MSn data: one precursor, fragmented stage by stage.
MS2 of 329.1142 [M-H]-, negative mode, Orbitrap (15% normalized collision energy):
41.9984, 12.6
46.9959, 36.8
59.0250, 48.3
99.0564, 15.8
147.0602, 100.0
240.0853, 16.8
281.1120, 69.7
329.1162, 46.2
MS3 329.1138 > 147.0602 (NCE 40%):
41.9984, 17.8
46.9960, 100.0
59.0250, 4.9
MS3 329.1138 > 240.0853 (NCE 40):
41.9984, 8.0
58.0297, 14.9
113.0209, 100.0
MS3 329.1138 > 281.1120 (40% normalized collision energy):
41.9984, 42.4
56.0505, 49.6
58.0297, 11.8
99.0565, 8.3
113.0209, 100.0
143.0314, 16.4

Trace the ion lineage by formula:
C15H19F2N2O2S- -(C10H8F2O)-> C5H11N2OS-
C15H19F2N2O2S- -(CHFO)-> C14H18FN2OS-
Q: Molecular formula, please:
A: C15H20F2N2O2S
Q: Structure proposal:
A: CSCC(C)NC(=O)NC1CCOC1c1ccc(F)c(F)c1
